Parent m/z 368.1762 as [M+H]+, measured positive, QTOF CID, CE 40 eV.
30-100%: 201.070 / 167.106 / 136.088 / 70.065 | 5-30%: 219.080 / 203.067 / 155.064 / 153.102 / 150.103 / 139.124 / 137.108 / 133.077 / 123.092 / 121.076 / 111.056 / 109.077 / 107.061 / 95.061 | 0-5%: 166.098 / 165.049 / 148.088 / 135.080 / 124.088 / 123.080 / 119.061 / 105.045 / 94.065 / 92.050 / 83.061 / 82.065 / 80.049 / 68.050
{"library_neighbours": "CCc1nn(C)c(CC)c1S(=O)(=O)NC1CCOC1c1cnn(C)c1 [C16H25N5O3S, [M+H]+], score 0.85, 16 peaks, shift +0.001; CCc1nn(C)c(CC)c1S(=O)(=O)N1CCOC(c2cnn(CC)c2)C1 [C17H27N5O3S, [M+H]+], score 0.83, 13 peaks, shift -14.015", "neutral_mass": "367.1678", "candidate_formulas": "C16H25N5O3S (+3.0 ppm), C14H22FN9S (-3.7 ppm), C15H27ClFN3O4 (+4.1 ppm); 56 CHNOPSFCl formulas within 10 ppm", "formula": "C16H25N5O3S", "smiles": "CCc1nn(C)c(CC)c1S(=O)(=O)N1CCOC(c2cnn(C)c2)C1"}
